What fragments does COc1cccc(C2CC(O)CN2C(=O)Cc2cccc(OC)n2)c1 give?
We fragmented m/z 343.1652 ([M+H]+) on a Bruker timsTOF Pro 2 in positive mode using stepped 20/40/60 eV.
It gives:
77.039 (8, C6H5+), 79.042 (5, C5H5N+), 79.055 (5, C6H7+), 92.050 (4, C6H6N+), 94.066 (6, C6H8N+), 107.037 (5, C6H5NO+), 122.061 (100, C7H8NO+), 127.055 (3, C10H7+), 144.057 (17, C10H8O+), 150.055 (26, C8H8NO2+), 159.081 (19, C11H11O+), 167.082 (4, C8H11N2O2+), 176.108 (6, C11H14NO+), 209.092 (18, C10H13N2O3+), 325.155 (35, C19H21N2O3+), 343.166 (35, C19H23N2O4+)
